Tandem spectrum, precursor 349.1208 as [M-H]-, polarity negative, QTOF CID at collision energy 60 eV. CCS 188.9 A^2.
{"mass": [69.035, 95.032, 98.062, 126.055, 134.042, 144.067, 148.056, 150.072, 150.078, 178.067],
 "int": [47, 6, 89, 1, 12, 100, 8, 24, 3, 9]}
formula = C17H19FN2O5
smiles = O=C(C1CCN(c2ccc(F)cc2)C1=O)N1CCC(O)(C(=O)O)CC1
